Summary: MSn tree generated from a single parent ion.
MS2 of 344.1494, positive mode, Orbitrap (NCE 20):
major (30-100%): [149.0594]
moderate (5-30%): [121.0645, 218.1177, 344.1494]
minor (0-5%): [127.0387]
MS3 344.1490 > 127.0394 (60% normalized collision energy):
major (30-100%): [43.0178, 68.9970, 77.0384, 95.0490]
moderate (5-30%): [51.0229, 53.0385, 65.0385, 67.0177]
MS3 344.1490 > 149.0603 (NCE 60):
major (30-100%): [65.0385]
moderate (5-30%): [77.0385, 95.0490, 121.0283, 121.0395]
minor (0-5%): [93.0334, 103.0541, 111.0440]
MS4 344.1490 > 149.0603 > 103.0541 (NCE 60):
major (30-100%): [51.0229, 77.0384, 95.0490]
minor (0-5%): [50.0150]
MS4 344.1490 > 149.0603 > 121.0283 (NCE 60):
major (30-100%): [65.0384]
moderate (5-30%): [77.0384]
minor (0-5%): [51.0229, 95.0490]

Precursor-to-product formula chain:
C19H22NO5+ -(C13H15NO2)-> C6H7O3+
C19H22NO5+ -(C10H13NO3)-> C9H9O2+ -(CH2O2)-> C8H7+
C19H22NO5+ -(C10H13NO3)-> C9H9O2+ -(C2H4)-> C7H5O2+
adduct	[M+H]+
formula	C19H21NO5
smiles	CCOc1ccccc1C(=O)N1CCC(Oc2cc(C)oc(=O)c2)C1
